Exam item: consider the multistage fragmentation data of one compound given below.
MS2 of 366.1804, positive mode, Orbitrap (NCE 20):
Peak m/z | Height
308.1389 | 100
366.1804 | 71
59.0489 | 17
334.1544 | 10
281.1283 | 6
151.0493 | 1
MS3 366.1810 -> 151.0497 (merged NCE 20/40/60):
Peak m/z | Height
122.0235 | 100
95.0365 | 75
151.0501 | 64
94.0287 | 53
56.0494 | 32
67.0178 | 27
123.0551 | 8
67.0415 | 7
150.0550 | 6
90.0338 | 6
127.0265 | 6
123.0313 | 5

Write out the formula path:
C21H24N3O3+ -(C14H17NO)-> C7H7N2O2+
Ion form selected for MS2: [M+H]+
Give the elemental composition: C21H23N3O3
What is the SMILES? C1CC(C#N)(c2ccccc2)CCN1C(=O)c1ccnc(OCCOC)c1
